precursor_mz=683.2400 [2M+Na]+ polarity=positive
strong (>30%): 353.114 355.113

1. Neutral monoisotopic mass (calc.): 330.1247
2. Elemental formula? C17H19ClN4O
3. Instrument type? Bruker timsTOF Pro 2
4. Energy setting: 60 eV
5. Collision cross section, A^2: 255.0
